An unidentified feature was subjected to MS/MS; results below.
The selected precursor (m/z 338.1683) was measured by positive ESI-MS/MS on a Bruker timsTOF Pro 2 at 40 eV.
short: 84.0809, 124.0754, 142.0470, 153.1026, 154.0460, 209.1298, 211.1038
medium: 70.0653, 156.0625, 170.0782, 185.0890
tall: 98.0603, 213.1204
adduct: [M+H]+
formula: C17H21F2N3O2
smiles: C1CCN(c2cccc(F)c2F)CCN1C(=O)C1CCCC(=O)N1
